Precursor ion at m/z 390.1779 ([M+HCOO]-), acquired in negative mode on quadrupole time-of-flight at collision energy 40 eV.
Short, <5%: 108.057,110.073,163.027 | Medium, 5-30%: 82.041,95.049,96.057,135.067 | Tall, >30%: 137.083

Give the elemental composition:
C17H23N5O3
Which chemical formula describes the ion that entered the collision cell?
C18H24N5O5-
Which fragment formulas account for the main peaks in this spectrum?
137.083 C6H9N4-; 96.057 C4H6N3-; 95.049 C6H7O-
Which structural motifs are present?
methoxy, urea, benzene ring
Propose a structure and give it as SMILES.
CCOc1cc(CNC(=O)N2CCn3nc(C)nc3C2)ccc1OC
